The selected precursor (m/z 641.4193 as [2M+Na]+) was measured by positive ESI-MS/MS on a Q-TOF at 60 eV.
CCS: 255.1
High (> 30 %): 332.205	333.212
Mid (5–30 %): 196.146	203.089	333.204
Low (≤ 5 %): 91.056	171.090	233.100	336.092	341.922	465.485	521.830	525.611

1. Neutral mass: 309.2165
2. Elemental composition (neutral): C15H27N5O2
3. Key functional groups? urea; morpholine
4. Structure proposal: CCC1(C)CN(C(=O)NCc2n[nH]c(C(C)(C)C)n2)CCO1
